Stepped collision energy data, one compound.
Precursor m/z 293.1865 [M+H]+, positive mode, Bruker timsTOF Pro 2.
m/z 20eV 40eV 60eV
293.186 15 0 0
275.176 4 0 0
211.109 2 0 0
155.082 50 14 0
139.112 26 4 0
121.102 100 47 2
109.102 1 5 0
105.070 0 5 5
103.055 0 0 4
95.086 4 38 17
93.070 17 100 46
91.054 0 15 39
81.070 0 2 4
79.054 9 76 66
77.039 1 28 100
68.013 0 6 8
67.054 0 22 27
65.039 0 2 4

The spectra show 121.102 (C9H13+) as the strongest signal at low energy, with 77.039 (C6H5+) taking its place at high energy.
FRAGMENTS	155.082 C7H11N2O2+, 139.112 C9H15O+, 121.102 C9H13+, 95.086 C7H11+, 93.070 C7H9+, 91.054 C7H7+, 79.054 C6H7+, 77.039 C6H5+
FORMULA	C16H24N2O3
NAME	N-{1-oxaspiro[4.5]decan-4-yl}-3-(propan-2-yl)-1,2-oxazole-5-carboxamide
SMILES	CC(C)c1cc(C(=O)NC2CCOC23CCCCC3)on1
